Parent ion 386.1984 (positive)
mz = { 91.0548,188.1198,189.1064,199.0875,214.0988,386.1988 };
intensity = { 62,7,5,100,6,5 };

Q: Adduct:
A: [M+H]+
Q: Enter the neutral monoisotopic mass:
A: 385.1903
Q: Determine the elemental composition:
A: C23H23N5O
Q: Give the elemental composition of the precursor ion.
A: C23H24N5O+
Q: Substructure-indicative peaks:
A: 91.0548 = benzyl/tropylium
Q: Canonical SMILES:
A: c1(NC(=O)c2cnn(Cc3ccccc3)c2C)cc(-c2ccccc2C)nn1C
Q: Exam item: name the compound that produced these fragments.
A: 1-benzyl-5-methyl-N-[1-methyl-3-(2-methylphenyl)-1H-pyrazol-5-yl]-1H-pyrazole-4-carboxamide
Q: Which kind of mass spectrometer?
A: Bruker timsTOF Pro 2
Q: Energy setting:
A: 40 eV
Q: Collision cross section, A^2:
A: 208.0
